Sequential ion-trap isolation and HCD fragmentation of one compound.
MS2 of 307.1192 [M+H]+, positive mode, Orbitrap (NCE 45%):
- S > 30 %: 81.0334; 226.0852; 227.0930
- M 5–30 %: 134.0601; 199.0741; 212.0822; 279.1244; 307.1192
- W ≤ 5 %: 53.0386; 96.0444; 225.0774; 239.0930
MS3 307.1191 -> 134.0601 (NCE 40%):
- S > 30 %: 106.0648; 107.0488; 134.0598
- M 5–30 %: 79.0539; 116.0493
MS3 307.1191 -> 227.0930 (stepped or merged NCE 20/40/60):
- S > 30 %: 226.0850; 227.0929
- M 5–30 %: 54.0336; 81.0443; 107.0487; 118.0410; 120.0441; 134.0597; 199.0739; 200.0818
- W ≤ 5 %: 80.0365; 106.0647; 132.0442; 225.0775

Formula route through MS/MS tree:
C17H15N4O2+ -(C5H4O)-> C12H11N4O+
Assigned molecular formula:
C17H14N4O2
Name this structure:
IRAK inhibitor 2
SMILES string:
Oc1ccc(-c2cnc3ccc(NCc4ccco4)nn23)cc1
